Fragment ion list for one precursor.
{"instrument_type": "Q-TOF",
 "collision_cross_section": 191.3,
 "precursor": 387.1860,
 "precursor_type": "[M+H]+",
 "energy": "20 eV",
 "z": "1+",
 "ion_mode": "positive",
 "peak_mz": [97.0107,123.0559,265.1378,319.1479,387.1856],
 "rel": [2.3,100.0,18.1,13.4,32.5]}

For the [M+H]+ case the neutral comes to 387.1860 - 1.0073 = 386.1787 Da.
Only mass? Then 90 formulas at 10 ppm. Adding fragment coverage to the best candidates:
C13H26N10S2 +1.0 ppm, 100%
C14H25F3N4O5 +2.6 ppm, 100%
C20H26N4O2S +2.8 ppm, 100%
Peak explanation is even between C20H26N4O2S and C13H26N10S2. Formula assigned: C20H26N4O2S (+2.8 ppm, RDBE 10).
With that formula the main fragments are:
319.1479 C17H23N2O2S+, loss of C3H4N2
265.1378 C14H21N2OS+, loss of C6H6N2O
123.0559 C6H7N2O+, loss of C14H20N2OS
Fragment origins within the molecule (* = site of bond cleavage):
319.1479 *CCC(=O)N1CCC2(CC1)CC2N(Cc1ccsc1)C(C)=O
265.1378 *N1CCC2(CC1)CC2N(Cc1ccsc1)C(C)=O
123.0559 *C(=O)CCn1cccn1
The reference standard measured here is N-{6-[3-(1H-pyrazol-1-yl)propanoyl]-6-azaspiro[2.5]octan-1-yl}-N-[(thiophen-3-yl)methyl]acetamide, C20H26N4O2S, C(Cn1cccn1)C(=O)N1CCC2(CC1)CC2N(Cc1ccsc1)C(C)=O.
